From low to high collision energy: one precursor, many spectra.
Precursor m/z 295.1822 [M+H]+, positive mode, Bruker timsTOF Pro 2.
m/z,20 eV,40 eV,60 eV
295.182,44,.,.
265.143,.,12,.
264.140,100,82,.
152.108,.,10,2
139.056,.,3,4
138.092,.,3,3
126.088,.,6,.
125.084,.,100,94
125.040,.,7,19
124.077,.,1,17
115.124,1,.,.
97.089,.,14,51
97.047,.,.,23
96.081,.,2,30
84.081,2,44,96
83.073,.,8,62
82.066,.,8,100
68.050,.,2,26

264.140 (C15H19FNO2+) dominates at low energy and 82.066 (C5H8N+) at high energy.
1. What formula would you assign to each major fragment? 264.140 C15H19FNO2+, 125.084 C7H11NO+, 125.040 C7H6FO+, 97.089 C6H11N+, 96.081 C6H10N+, 84.081 C5H10N+, 83.073 C5H9N+, 82.066 C5H8N+
2. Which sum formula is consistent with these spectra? C16H23FN2O2
3. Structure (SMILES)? C(CCC(=O)N1CCCC1CNC)Oc1ccccc1F
4. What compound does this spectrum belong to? 4-(2-fluorophenoxy)-1-{2-[(methylamino)methyl]pyrrolidin-1-yl}butan-1-one
